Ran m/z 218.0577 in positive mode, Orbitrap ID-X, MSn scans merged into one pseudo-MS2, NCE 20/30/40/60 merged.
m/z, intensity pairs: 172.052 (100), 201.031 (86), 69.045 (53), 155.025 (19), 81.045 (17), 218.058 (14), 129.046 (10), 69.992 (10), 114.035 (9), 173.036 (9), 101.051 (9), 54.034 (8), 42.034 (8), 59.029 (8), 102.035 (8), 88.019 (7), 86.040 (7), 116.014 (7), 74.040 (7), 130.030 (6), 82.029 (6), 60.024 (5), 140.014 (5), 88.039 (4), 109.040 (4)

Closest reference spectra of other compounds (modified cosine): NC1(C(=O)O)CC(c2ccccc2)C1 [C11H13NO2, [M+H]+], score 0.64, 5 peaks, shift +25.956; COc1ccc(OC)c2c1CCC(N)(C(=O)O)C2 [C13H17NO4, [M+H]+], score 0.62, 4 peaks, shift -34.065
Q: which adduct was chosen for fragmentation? [M+H]+
Q: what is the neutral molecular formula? C7H8FN3O4
Which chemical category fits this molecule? Amino acids, peptides, and analogues
Contained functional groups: carboxylic acid; primary amine; pyrimidine; aryl fluoride
Which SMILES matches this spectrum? NC(Cn1cc(F)c(=O)[nH]c1=O)C(=O)O
Any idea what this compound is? (S)-(-)-5-fluorowillardiine
